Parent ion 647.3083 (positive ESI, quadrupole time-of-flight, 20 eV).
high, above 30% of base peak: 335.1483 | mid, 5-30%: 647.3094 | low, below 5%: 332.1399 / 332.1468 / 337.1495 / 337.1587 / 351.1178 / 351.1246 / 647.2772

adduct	[2M+Na]+
formula	C17H20N4O2
fragments	335.1483 C17H20N4NaO2+
